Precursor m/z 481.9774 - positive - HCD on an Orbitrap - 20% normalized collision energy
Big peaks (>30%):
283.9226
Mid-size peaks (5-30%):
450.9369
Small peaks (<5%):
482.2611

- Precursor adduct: [M+H]+
- Assigned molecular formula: C18H14BrCl2N5O2
- What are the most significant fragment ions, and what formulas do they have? 450.9369 C17H10BrCl2N4O2+, 283.9226 C9H4BrClN3O+
- Likely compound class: Pyrazolylpyridines
- Give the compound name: Chlorantraniliprole
- Structure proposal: CNC(=O)c1cc(Cl)cc(C)c1NC(=O)c1cc(Br)nn1-c1ncccc1Cl
